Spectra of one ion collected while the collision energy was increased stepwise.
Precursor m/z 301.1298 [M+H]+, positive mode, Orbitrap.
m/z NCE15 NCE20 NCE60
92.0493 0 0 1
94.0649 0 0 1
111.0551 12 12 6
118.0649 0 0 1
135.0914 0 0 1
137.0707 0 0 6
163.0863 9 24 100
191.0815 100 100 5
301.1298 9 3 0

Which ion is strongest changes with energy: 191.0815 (C10H11N2O2+) at the low end, 163.0863 (C9H11N2O+) at the high end.
Major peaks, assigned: 191.0815 C10H11N2O2+; 163.0863 C9H11N2O+; 111.0551 C5H7N2O+. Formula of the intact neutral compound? C15H16N4O3. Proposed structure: n1(C(C)C(=O)Nc2ncccc2O)nc2c(cc1=O)CCC2.
